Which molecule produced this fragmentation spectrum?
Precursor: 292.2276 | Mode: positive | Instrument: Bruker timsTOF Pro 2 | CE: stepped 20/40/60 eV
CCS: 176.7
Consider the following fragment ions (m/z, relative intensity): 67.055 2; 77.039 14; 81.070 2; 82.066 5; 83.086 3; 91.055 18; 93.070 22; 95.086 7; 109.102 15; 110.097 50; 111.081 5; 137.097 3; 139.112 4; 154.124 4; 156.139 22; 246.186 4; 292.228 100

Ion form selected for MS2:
[M+H]+
Enter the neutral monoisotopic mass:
291.2198
Write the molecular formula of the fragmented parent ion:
C18H30NO2+
Main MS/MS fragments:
156.139 C9H18NO+, 110.097 C7H12N+, 109.102 C8H13+, 93.070 C7H9+, 91.055 C7H7+
Formula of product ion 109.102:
C8H13+
From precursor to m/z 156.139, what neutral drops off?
C9H12O
MolecularFormula:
C18H29NO2
RDB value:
5
Moieties:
amide
Top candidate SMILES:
CCOC1CC(NC(=O)CC2CC3CCC2C3)C12CCC2
